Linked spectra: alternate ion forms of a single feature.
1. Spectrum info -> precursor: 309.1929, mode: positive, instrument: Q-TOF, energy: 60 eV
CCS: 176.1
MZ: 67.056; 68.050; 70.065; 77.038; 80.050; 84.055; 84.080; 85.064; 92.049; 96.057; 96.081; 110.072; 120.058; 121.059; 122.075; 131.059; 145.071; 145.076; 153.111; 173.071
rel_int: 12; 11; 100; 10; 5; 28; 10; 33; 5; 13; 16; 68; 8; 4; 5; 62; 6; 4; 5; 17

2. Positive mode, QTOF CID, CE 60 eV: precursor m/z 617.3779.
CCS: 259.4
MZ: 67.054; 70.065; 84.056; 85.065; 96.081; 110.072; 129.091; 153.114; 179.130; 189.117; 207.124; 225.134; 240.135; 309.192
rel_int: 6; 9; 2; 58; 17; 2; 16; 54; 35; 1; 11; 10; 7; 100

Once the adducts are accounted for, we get 308.1856 from 309.1929 as [M+H]+, 308.1853 from 617.3779 as [2M+H]+.
FORMULA	C15H24N4O3
FRAGMENTS	from the [2M+H]+ precursor, 309.192 C15H25N4O3+, 179.130 C9H15N4+, 153.114 C7H13N4+, 96.081 C6H10N+, 85.065 C5H9O+
SMILES	CC(OCC1CCCO1)C(=O)Nc1ccn(C2CCNC2)n1
NAME	2-[(oxolan-2-yl)methoxy]-N-[1-(pyrrolidin-3-yl)-1H-pyrazol-3-yl]propanamide
